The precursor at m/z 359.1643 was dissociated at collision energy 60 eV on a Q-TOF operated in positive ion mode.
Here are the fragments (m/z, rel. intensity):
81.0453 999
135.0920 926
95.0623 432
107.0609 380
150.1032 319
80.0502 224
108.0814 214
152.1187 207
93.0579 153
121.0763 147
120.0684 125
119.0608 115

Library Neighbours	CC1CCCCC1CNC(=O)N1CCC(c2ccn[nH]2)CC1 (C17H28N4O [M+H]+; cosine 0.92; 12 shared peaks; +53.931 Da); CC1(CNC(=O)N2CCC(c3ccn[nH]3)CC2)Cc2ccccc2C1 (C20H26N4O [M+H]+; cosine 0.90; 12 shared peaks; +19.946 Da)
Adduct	[M+H]+
Formula	C19H23ClN4O
Precursor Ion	C19H24ClN4O+
Fragments	150.1032 C8H12N3+, 135.0920 C8H11N2+, 107.0609 C6H7N2+, 95.0623 C5H7N2+, 81.0453 C4H5N2+
Name	4-(1H-pyrazol-5-yl)-N-[(1r,3r)-3-(4-chlorophenyl)cyclobutyl]piperidine-1-carboxamide
Smiles	O=C(NC1CC(c2ccc(Cl)cc2)C1)N1CCC(c2ccn[nH]2)CC1
